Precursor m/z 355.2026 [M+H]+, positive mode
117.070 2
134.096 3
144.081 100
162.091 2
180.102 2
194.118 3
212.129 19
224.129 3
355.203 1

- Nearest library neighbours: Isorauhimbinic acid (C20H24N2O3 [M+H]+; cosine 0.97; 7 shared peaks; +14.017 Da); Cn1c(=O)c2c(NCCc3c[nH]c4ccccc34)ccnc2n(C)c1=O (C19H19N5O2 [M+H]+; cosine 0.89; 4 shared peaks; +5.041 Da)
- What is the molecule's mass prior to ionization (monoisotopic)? 354.1943
- Possible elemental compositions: C11H27FN8O2S (-2.4 ppm), C21H26N2O3 (+2.8 ppm), C19H28F2N2S (+3.4 ppm), C11H24F6N6 (-3.8 ppm); 22 CHNOPSFCl formulas within 5 ppm
- what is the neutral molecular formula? C21H26N2O3
- Molecular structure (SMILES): COC(=O)C1C(O)CCC2CN3CCc4c([nH]c5ccccc45)C3CC21
- Most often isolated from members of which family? Apocynaceae
- Instrument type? Orbitrap ID-X
- Collision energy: NCE 45%
